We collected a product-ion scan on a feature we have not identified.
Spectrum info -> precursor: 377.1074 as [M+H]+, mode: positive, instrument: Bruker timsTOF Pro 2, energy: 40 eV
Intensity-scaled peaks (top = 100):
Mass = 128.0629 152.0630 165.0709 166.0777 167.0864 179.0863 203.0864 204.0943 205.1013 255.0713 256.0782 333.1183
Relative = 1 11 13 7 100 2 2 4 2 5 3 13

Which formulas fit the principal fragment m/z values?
333.1183 C19H17N4S+; 255.0713 C13H11N4S+; 167.0864 C13H11+; 166.0777 C13H10+; 165.0709 C13H9+
State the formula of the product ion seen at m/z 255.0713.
C13H11N4S+
NEUTRAL_LOSSES:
CO2 (carbon dioxide) to 333.1183
Molecular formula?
C20H16N4O2S
double_bond_equivalents:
15
Structure, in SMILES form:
Cc1nc(-c2nnc[nH]2)sc1C(=O)OC(c1ccccc1)c1ccccc1
